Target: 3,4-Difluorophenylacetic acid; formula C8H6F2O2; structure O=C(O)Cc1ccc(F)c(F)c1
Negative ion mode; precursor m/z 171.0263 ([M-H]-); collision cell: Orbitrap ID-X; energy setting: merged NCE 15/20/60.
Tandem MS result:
large, 30-100% at m/z 127.036 [C7H5F2-].
medium, 5-30% at m/z 87.023 [C7H3-], 107.030 [C7H4F-].
